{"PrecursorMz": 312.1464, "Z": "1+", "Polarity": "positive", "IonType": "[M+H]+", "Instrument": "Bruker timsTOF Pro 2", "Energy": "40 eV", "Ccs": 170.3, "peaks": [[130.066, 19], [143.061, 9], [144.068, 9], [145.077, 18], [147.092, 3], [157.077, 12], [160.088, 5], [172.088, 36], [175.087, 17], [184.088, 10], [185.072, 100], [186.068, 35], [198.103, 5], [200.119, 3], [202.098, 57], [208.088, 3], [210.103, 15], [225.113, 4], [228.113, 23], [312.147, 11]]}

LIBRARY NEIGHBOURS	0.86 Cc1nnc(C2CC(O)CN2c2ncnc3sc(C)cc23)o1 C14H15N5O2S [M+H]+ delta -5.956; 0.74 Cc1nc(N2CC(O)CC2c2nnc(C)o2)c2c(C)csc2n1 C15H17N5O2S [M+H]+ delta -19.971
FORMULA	C16H17N5O2
FRAGMENTS	228.113 C13H14N3O+; 202.098 C11H12N3O+; 186.068 C10H8N3O+; 185.072 C11H9N2O+; 172.088 C10H10N3+
SMILES	Cc1nnc(C2CC(O)CN2c2ncnc3c(C)cccc23)o1
NAME	(3R,5R)-5-(5-methyl-1,3,4-oxadiazol-2-yl)-1-(8-methylquinazolin-4-yl)pyrrolidin-3-ol
